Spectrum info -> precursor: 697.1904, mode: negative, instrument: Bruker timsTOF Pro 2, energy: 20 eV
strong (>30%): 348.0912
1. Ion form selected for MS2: [2M-H]-
2. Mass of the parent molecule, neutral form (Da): 349.0984
3. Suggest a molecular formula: C17H19NO5S
4. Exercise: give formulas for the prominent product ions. 348.0912 C17H18NO5S-
